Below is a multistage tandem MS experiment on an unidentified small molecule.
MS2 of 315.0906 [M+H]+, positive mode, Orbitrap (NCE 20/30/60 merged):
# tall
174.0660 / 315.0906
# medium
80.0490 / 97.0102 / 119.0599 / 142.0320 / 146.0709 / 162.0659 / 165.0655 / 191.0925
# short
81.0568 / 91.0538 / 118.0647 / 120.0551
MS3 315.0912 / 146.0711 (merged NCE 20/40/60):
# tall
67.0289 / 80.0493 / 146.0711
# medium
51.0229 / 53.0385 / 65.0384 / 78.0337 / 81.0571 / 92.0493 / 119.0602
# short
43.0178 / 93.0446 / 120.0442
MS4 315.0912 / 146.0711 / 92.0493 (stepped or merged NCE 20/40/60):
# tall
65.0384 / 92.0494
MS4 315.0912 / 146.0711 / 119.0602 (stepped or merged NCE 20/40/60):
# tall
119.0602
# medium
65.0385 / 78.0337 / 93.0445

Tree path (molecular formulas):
C15H15N4O2S+, minus C7H7NO2S gives C8H8N3+, minus C2H2N2 gives C6H6N+
C15H15N4O2S+, minus C7H7NO2S gives C8H8N3+, minus CHN gives C7H7N2+
{"formula": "C15H14N4O2S", "smiles": "O=C(Cc1cccs1)N1CCc2nc3cc[nH]n3c(=O)c2C1"}
